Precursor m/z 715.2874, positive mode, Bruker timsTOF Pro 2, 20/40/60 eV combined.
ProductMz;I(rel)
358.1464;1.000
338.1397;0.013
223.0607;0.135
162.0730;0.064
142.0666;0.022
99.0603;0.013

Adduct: [2M+H]+. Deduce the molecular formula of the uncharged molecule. C17H21F2NO5. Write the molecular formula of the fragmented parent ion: C34H43F4N2O10+. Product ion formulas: 358.1464 C17H22F2NO5+; 162.0730 C7H10F2NO+. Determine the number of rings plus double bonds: 7. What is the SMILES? FC1(F)CCCN(C(=O)c2ccc(OCC(=O)O)c(OCC)c2)CC1.
